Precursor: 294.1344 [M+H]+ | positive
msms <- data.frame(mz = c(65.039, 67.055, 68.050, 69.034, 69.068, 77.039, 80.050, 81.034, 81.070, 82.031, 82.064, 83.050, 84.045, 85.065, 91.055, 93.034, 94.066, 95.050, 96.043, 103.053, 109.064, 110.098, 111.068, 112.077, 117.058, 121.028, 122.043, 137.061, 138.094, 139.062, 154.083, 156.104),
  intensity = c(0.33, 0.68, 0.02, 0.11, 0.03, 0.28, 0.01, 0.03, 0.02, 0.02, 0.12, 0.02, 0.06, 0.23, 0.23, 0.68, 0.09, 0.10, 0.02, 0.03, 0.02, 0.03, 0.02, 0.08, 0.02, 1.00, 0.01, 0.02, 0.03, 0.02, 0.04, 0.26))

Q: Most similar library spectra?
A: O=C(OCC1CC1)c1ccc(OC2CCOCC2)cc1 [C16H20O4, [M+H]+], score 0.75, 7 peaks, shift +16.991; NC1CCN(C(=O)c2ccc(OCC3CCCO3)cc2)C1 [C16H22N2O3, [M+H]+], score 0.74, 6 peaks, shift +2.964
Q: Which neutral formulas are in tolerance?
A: C12H20FNO6 (-1.2 ppm), C15H19NO5 (+2.7 ppm), C13H16FN5O2 (-5.7 ppm), C9H20N5O4P (+6.3 ppm), C6H18F3N7OS (+8.7 ppm); 23 CHNOPSFCl formulas within 10 ppm
Q: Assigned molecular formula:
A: C15H19NO5
Q: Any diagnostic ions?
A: 77.039 = phenyl
Q: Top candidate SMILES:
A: O=C(O)c1ccc(OCCNC(=O)C2CCOCC2)cc1
Q: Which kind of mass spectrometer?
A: Bruker timsTOF Pro 2
Q: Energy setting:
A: 60 eV
Q: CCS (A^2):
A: 173.5
